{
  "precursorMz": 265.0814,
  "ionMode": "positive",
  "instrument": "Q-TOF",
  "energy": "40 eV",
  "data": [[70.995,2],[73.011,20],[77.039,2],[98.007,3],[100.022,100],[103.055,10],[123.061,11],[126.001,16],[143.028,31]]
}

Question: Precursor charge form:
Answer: [M+H]+
Question: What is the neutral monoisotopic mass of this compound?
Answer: 264.0733
Question: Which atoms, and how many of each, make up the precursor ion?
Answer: C13H14FN2OS+
Question: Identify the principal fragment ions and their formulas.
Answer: 143.028 C5H7N2OS+, 126.001 C5H4NOS+, 100.022 C4H6NS+
Question: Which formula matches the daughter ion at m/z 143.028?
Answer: C5H7N2OS+
Question: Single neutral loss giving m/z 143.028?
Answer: C8H7F
Question: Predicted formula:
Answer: C13H13FN2OS
Question: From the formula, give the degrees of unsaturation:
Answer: 8
Question: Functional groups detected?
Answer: amide, benzene ring, thiazole, aryl fluoride
Question: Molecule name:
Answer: N-[1-(4-fluorophenyl)ethyl]-4-methyl-1,3-thiazole-5-carboxamide
Question: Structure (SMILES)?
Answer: Cc1ncsc1C(=O)NC(C)c1ccc(F)cc1
